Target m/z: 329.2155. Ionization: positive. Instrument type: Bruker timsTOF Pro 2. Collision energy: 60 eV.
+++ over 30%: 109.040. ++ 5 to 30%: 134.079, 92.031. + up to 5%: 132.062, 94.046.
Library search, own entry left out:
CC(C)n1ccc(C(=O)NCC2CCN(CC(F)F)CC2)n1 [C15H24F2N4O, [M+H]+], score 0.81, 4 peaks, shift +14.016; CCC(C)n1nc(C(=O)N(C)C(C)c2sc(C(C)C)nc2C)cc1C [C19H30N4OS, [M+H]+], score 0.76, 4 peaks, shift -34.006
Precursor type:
[M+H]+
Chemical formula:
C16H26F2N4O
Fragment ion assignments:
134.079 C6H10F2N+; 109.040 C5H5N2O+; 92.031 C3H4F2N+
functional_groups:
amide, tertiary amine, pyrrolidine, pyrazole
Resolved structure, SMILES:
FC(F)CN1CCC(NC(=O)c2cc(C)n(C(CC)CC)n2)C1
